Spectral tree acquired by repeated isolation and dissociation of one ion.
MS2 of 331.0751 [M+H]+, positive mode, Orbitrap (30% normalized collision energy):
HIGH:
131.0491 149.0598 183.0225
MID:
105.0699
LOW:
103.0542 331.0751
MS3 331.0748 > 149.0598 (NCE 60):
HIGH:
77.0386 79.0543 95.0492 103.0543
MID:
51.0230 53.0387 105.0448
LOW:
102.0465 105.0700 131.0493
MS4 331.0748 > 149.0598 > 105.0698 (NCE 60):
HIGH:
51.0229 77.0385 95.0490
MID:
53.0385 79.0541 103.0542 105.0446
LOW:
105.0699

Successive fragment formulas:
C16H15N2O4S+ -(C7H6N2O2S)-> C9H9O2+ -(CO2)-> C8H9+
Q: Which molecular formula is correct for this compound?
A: C16H14N2O4S
Q: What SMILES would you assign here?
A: S(=O)(=O)(NCCc1cccc(C(=O)O)c1)c1ccccc1C#N
